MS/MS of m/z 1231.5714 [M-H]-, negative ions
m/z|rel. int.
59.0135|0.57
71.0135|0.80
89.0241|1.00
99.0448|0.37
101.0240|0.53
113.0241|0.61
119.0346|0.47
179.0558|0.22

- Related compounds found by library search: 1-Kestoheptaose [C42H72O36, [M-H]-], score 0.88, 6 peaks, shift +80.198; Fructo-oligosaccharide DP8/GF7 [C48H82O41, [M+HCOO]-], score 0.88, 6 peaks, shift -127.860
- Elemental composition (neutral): C59H92O27
- Are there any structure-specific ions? 113.0241 = hexuronic-acid or hexose ring fragment, 59.0135 = acetate or sugar cross-ring ion
- Superclass/class: Lipids and lipid-like molecules > Prenol lipids > Terpene glycosides
- Which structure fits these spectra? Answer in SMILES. CC=C(C)C(=O)OC1C(OC(C)=O)C2(CO)C(CC1(C)C)C1=CCC3C4(C)CCC(OC5OC(C(=O)O)C(O)C(OC6OCC(O)C(OC7OCC(O)C(O)C7O)C6O)C5OC5OC(CO)C(O)C(O)C5O)C(C)(C)C4CCC3(C)C1(C)C(O)C2O
- Which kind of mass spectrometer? Orbitrap ID-X
- CE: stepped or merged NCE 20/30/60
